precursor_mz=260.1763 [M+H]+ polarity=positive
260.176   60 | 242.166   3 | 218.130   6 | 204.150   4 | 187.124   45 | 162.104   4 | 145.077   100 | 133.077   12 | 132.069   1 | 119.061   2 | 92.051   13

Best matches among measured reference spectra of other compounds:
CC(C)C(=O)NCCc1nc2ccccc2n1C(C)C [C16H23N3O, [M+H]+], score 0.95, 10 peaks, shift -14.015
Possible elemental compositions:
C15H21N3O (+2.2 ppm), C12H22FN3O2 (-2.2 ppm), C14H26ClNO (-4.9 ppm); 6 CHNOPSFCl formulas within 10 ppm
What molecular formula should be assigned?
C15H21N3O
Assign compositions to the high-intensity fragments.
218.130 C12H16N3O+; 204.150 C12H18N3+; 187.124 C12H15N2+; 162.104 C9H12N3+; 145.077 C9H9N2+; 133.077 C8H9N2+
Functional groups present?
amide; benzene ring; imidazole
Structure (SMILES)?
CCC(=O)NCCc1nc2ccccc2n1C(C)C
MS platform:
Bruker timsTOF Pro 2
CE:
20/40/60 eV combined
Collision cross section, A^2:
162.0
